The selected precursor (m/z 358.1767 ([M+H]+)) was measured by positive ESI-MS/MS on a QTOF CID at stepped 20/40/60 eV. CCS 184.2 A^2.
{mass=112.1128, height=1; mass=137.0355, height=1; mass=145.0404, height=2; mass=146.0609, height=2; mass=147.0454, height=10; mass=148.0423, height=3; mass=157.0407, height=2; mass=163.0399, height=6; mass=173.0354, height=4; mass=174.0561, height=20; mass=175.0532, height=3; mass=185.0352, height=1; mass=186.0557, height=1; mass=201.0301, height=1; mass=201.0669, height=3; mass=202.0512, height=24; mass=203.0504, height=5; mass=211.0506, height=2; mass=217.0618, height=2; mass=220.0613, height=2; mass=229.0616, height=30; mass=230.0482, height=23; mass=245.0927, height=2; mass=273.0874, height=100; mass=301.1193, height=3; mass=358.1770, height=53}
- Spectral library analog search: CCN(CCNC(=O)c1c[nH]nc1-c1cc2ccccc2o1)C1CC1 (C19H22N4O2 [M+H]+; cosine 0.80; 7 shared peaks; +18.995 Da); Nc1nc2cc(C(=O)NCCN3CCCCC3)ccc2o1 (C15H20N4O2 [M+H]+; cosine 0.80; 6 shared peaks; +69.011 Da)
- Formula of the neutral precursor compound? C19H23N3O4
- Which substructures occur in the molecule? amide, tertiary amine, benzene ring
- 2D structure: CCN(CCNC(=O)c1ncoc1-c1ccc2c(c1)OCCO2)C1CC1
